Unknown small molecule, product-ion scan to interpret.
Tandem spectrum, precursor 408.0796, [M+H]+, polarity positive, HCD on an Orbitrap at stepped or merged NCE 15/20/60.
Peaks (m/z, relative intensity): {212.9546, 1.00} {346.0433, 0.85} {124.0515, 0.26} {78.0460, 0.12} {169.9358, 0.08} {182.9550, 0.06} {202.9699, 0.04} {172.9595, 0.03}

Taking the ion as [M+H]+, the neutral mass is 408.0796 - 1.0073 = 407.0723 Da.
Elemental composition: C19H22BrNO4, -2.2 ppm, RDBE 9.
Fragment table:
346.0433 C17H17BrNO2+, loss of C2H6O2
212.9546 C8H6BrO2+, loss of C11H17NO2
172.9595 C6H6BrO+, loss of C13H17NO3
169.9358 C6H3BrO+, loss of C13H20NO3
78.0460 C6H6+, loss of C13H17BrNO4
These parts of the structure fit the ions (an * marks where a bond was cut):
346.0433 *C(CNC(=O)c1cc(OC)ccc1Br)c1ccc(C)cc1
212.9546 *C(=O)c1cc(OC)ccc1Br
172.9595 *Oc1ccc(Br)c(*)c1
169.9358 *Oc1ccc(Br)c(*)c1
What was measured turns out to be COc1ccc(Br)c(C(=O)NCC(OCCO)c2ccc(C)cc2)c1, i.e. C19H22BrNO4.
